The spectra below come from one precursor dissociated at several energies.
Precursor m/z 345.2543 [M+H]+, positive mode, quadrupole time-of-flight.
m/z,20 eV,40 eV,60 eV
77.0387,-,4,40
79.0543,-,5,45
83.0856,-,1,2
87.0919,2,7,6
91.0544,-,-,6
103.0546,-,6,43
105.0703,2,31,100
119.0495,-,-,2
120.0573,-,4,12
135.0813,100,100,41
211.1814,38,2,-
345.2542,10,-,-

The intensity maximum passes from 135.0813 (C9H11O+) at low energy to 105.0703 (C8H9+) at high energy.
FRAGMENTS: 211.1814 C12H23N2O+, 135.0813 C9H11O+, 120.0573 C8H8O+, 105.0703 C8H9+, 103.0546 C8H7+, 79.0543 C6H7+, 77.0387 C6H5+
FORMULA: C21H32N2O2
SMILES: COc1ccccc1C(C)N1CCN(C(=O)CC(C)(C)C2CC2)CC1
